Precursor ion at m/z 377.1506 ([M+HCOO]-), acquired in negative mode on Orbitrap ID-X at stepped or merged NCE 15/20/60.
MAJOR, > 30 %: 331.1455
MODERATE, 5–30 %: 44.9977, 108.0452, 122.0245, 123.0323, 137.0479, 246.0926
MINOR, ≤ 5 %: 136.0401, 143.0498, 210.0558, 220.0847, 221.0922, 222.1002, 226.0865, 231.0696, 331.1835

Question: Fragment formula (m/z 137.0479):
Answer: C7H7NO2-
Question: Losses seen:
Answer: CH2O2 (formic acid from the adduct) to 331.1455
Question: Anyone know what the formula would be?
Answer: C18H21FN2O3
Question: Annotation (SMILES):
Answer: Cc1cc(=O)c(OCc2ccccc2F)cn1CC(=O)NC(C)C
